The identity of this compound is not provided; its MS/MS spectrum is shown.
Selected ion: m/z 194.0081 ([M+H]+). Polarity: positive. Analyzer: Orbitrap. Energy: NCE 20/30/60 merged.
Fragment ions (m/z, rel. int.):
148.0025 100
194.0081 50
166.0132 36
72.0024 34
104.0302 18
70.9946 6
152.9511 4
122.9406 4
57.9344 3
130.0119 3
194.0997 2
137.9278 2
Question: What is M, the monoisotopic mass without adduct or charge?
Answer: 193.0009
Question: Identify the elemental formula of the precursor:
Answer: C6H6F2NO2S+
Question: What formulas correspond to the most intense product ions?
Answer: 166.0132 C5H6F2NOS+, 148.0025 C5H4F2NS+, 130.0119 C5H5FNS+
Question: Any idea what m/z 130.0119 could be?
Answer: C5H5FNS+
Question: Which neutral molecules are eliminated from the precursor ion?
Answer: CO (carbon monoxide) to 166.0132, CH2O2 (formic acid (or H2O + CO)) to 148.0025
Question: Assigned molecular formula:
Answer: C6H5F2NO2S
Question: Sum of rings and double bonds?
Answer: 4
Question: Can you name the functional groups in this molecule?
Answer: carboxylic acid, thiazole
Question: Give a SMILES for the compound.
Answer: Cc1csc(C(F)(F)C(=O)O)n1
Question: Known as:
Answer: 2,2-difluoro-2-(4-methyl-1,3-thiazol-2-yl)acetic acid
